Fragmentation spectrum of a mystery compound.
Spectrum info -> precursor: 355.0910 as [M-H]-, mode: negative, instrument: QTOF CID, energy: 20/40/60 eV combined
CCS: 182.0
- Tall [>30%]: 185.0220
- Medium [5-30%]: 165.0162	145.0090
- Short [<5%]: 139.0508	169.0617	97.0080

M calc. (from [M-H]-): 355.0910 + 1.0073 = 356.0983 Da
Even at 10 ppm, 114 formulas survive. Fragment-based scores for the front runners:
C16H15F3N2O4 -0.3 ppm, 100%
C14H20N4O3S2 +1.7 ppm, 100%
C17H19F2O4P -1.8 ppm, 100%
Equally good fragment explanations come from C16H15F3N2O4 and C14H20N4O3S2. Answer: C16H15F3N2O4, with -0.3 ppm error and RDBE 9.
Major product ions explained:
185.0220 C9H4F3O-, loss of C7H10N2O3
165.0162 C9H3F2O-, loss of C7H11FN2O3
145.0090 C9H2FO-, loss of C7H12F2N2O3
139.0508 C6H7N2O2-, loss of C10H7F3O2
Structural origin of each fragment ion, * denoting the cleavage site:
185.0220 *C(=O)Cc1cccc(C(F)(F)F)c1
139.0508 *c1cc(=O)n(C)c(=O)n1C
Best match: Cn1c(COC(=O)Cc2cccc(C(F)(F)F)c2)cc(=O)n(C)c1=O [C16H15F3N2O4]
